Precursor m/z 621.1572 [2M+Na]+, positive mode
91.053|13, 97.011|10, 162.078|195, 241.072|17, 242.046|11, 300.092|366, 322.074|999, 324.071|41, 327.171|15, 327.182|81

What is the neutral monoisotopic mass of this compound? 299.0841. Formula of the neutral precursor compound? C14H13N5OS. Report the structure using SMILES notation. O=C(CCc1ccsc1)Nc1nnc(-c2ccccn2)[nH]1. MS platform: Bruker timsTOF Pro 2. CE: 20/40/60 eV combined. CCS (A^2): 237.5.
